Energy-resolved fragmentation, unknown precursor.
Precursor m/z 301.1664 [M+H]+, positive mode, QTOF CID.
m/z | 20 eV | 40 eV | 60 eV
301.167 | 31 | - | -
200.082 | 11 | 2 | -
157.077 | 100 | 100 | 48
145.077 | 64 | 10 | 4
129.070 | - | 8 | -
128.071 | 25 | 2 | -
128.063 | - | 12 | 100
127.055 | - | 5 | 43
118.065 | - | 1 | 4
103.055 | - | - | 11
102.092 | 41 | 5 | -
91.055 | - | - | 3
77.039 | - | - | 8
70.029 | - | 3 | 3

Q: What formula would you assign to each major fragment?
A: 200.082 C11H10N3O+, 157.077 C10H9N2+, 145.077 C9H9N2+, 128.071 C6H10NO2+, 102.092 C5H12NO+
Q: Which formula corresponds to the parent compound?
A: C16H20N4O2
Q: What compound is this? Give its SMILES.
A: CC1COCCN1C(=O)NCc1ccc(-c2ccn[nH]2)cc1
